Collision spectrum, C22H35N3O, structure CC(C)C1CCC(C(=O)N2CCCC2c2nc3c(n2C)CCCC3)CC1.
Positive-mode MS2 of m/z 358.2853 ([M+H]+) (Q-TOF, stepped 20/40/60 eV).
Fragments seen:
Peak: 137.1078, Intensity: 10
Peak: 161.1079, Intensity: 12
Peak: 173.1081, Intensity: 4
Peak: 174.1154, Intensity: 6
Peak: 189.1393, Intensity: 99
Peak: 358.2863, Intensity: 100
CCS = 199.3
